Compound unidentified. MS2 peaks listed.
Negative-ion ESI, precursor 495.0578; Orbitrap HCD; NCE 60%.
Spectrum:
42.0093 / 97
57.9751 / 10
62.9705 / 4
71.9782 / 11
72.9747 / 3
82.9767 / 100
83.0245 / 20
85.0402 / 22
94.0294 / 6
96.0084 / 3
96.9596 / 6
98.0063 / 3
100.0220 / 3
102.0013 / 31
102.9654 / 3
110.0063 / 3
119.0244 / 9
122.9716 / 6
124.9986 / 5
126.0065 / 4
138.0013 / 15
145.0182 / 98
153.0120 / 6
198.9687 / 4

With [M-H]- as the ion type, we get M = 495.0578 + 1.0073 = 496.0651.
Formula: C15H18F2N6O7S2, +0.9 ppm, RDBE 9 (one of 296 candidates at 5 ppm).
Candidate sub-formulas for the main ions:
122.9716 C3HF2OS-, loss of C12H16N6O6S
102.9654 C3FOS-, loss of C12H17FN6O6S
96.9596 HO4S-, loss of C15H16F2N6O3S
94.0294 C5H4NO-, loss of C10H13F2N5O6S2
85.0402 C3H5N2O-, loss of C12H12F2N4O6S2
83.0245 C3H3N2O-, loss of C12H14F2N4O6S2
82.9767 CHF2S-, loss of C14H16N6O7S
62.9705 CFS-, loss of C14H17FN6O7S
57.9751 CNS-, loss of C14H17F2N5O7S
Name: Flomoxef; Formula: C15H18F2N6O7S2; SMILES: COC1(NC(=O)CSC(F)F)C(=O)N2C(C(=O)O)=C(CSc3nnnn3CCO)COC21
